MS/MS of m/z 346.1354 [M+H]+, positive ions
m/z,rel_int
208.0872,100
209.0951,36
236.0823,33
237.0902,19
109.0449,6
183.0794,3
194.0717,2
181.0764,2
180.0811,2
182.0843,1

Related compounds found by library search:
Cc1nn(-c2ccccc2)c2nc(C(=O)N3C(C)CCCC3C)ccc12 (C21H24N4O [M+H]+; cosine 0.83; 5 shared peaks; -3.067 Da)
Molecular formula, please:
C21H16FN3O
Give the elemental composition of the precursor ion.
C21H17FN3O+
Are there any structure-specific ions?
109.0449 = fluorobenzyl
Structural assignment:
Fc1ccc(COc2cccc(-c3[nH]ncc3-c3ccncc3)c2)cc1
Known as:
LolCDE-IN-1
MS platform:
Orbitrap ID-X
Which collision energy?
NCE 60
